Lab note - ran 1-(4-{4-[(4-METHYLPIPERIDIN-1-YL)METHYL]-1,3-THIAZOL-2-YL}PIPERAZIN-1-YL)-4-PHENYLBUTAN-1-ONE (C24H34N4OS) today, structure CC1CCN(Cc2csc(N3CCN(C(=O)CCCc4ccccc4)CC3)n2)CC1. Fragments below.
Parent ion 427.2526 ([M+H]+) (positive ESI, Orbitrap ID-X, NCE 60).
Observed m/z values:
328.1493 : 44 <C18H22N3OS+>, 285.1070 : 28 <C16H17N2OS+>, 242.0724 : 100, 184.0905 : 45 <C8H14N3S+>, 182.0751 : 61 <C8H12N3S+>, 159.0806 : 38 <C11H11O+>,
114.0247 : 25 <C4H6N2S+>, 70.0650 : 24 <C4H8N+>
